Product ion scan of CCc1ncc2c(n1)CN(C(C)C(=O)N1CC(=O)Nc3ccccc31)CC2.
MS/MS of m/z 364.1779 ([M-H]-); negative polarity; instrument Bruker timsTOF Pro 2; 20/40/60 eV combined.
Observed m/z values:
117.044 = 34 "C7H5N2-"
145.037 = 13
146.050 = 9
147.056 = 100 "C8H7N2O-"
201.064 = 14
203.083 = 13 "C11H11N2O2-"
364.176 = 70 "C20H22N5O2-"
